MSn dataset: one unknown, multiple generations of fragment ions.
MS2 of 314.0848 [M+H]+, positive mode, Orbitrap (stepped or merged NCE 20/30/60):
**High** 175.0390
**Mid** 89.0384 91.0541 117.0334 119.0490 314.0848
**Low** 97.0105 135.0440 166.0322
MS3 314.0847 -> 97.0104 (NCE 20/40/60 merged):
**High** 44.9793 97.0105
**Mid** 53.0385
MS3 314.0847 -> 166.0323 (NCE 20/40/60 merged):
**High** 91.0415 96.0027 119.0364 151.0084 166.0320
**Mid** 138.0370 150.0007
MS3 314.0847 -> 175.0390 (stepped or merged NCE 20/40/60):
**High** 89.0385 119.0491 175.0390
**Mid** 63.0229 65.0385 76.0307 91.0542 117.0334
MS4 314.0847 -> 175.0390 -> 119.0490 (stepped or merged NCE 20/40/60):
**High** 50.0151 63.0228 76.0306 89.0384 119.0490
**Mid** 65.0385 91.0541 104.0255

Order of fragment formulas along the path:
C17H16NO3S+ -(C9H8O2)-> C8H8NOS+
C17H16NO3S+ -(C7H9NS)-> C10H7O3+ -(C2O2)-> C8H7O+
FORMULA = C17H15NO3S
SMILES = COc1cccc2cc(C(=O)Nc3ccccc3SC)oc12
